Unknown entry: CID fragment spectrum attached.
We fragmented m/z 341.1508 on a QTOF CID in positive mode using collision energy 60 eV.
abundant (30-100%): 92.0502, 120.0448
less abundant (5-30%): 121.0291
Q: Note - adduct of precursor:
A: [M+H]+
Q: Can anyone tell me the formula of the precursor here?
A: C19H21N2O4+
Q: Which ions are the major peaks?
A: 120.0448 C7H6NO+, 92.0502 C6H6N+
Q: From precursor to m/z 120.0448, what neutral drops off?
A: C12H15NO3
Q: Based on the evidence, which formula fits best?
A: C19H20N2O4
Q: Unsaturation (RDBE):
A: 11
Q: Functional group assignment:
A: ester; amide; methoxy; benzene ring
Q: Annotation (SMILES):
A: COC(=O)C(Cc1ccccc1)NC(=O)c1ccc(NC(C)=O)cc1
Q: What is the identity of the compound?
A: methyl (2S)-2-[(4-acetamidophenyl)formamido]-3-phenylpropanoate
